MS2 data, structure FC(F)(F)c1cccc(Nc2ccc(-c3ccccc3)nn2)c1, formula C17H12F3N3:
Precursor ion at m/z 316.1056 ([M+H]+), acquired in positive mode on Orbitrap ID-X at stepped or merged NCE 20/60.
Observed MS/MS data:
(95.0490) 7, (105.0446) 3, (128.0495) 4,
(128.0619) 2, (145.0260) 6 C7H4F3+, (145.0760) 2,
(155.0603) 9 C10H7N2+, (173.0323) 3, (173.0510) 2,
(193.0573) 4, (196.0369) 5, (223.0479) 11 C11H6F3N2+,
(246.1027) 2 C16H12N3+, (276.0932) 5 C17H11FN3+, (296.0996) 3 C17H12F2N3+,
(316.1055) 100 C17H13F3N3+
